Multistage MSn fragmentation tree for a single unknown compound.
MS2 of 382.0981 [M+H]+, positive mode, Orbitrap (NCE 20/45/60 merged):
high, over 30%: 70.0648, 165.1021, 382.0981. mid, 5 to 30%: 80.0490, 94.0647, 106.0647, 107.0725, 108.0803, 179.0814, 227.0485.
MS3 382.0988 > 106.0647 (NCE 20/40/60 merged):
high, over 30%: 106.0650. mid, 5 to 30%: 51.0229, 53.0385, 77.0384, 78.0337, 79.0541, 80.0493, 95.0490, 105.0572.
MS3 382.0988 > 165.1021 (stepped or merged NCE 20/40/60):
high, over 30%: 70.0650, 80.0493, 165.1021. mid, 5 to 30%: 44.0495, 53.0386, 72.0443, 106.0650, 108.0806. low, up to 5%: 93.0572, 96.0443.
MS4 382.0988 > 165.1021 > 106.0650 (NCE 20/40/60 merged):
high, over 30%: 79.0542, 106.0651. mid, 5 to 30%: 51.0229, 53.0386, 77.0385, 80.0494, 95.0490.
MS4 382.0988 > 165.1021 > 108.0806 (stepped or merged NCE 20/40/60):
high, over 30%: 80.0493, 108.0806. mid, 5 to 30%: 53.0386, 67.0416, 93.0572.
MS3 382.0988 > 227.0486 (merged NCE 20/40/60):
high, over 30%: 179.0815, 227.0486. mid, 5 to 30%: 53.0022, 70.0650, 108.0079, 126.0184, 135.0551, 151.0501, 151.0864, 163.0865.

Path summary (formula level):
C17H21ClN3O3S+ -(C10H13ClN2O3S)-> C7H8N+
C17H21ClN3O3S+ -(C8H8ClNO2S)-> C9H13N2O+ -(C2H5NO)-> C7H8N+
C17H21ClN3O3S+ -(C8H8ClNO2S)-> C9H13N2O+ -(C2H3NO)-> C7H10N+
C17H21ClN3O3S+ -(C8H10ClN)-> C9H11N2O3S+
What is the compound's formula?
C17H20ClN3O3S
What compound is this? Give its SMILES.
CN1CCCn2cc(S(=O)(=O)NCCc3ccc(Cl)cc3)cc2C1=O
What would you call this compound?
N-[2-(4-CHLOROPHENYL)ETHYL]-2-METHYL-1-OXO-1H,2H,3H,4H,5H-PYRROLO[1,2-A][1,4]DIAZEPINE-8-SULFONAMIDE
